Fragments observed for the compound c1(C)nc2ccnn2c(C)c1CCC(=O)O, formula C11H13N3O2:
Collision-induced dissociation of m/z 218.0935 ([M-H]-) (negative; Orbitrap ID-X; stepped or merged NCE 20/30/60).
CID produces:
Intense (over 30%): m/z 174.1029, 218.0927
Moderate (5 to 30%): m/z 65.0140, 146.0717, 158.0716, 200.0822
Faint (up to 5%): m/z 82.0406, 159.0795
